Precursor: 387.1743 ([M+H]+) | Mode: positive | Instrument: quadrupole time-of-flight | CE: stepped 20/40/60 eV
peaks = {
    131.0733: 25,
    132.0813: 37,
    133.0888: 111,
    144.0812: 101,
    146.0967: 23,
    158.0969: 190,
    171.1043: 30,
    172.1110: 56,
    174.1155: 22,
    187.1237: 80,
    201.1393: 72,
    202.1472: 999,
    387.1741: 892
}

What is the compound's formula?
C21H26N2O3S
What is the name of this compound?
5-(2-methoxy-5-methylbenzenesulfonyl)-2,8-dimethyl-1H,2H,3H,4H,4aH,5H,9bH-pyrido[4,3-b]indole
Best-matching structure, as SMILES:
C1C2c3cc(C)ccc3N(S(=O)(=O)c3cc(C)ccc3OC)C2CCN1C
